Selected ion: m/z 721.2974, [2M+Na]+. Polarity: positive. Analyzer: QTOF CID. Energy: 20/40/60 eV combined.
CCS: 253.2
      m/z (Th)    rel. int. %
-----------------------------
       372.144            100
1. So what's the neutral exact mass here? 349.1539
2. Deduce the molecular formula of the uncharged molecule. C19H19N5O2
3. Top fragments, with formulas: 372.144 C19H19N5NaO2+
